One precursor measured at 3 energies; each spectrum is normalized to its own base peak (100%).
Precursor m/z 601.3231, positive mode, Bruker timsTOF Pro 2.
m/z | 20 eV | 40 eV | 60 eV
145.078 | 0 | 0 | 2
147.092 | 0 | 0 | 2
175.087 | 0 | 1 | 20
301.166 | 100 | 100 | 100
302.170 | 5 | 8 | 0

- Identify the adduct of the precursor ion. [2M+H]+
- Which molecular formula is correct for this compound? C16H20N4O2
- 2D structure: CC(C)(C)c1nc(CNc2ccc3c(c2)CCNC3=O)no1
